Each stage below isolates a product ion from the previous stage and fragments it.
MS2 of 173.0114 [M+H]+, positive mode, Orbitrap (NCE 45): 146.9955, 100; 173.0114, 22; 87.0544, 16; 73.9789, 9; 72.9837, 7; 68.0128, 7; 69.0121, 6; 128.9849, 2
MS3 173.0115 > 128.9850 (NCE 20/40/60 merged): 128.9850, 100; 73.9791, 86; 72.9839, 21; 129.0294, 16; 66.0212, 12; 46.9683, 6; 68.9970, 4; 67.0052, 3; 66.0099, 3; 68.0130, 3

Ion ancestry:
C6H6ClN2O2+ -(C2H4O)-> C4H2ClN2O+
1. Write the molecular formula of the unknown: C6H5ClN2O2
2. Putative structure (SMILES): Clc1cc2c(nn1)OCCO2
